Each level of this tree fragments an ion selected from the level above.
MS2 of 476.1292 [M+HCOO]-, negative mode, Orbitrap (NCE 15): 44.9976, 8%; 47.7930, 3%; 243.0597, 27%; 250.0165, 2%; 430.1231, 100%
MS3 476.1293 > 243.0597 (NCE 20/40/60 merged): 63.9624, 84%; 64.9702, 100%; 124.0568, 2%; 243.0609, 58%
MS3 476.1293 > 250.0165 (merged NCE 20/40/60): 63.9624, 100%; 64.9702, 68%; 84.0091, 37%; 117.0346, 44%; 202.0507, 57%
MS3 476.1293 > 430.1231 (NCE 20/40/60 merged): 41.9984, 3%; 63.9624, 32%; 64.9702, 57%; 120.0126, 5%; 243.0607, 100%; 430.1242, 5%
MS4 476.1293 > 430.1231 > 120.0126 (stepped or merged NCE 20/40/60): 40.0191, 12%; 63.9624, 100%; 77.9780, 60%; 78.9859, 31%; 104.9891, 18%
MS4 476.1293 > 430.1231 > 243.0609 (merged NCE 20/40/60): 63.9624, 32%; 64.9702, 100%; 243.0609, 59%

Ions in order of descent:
C22H23FN3O6S- -(CH2O2)-> C21H21FN3O4S- -(C18H15FN2O2)-> C3H6NO2S-
C22H23FN3O6S- -(CH2O2)-> C21H21FN3O4S- -(C11H9NO2)-> C10H12FN2O2S-
Q: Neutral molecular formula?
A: C21H22FN3O4S
Q: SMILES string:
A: N1(c2ccccc2F)CCN(S(=O)(=O)CCNC(=O)c2cc3ccccc3o2)CC1
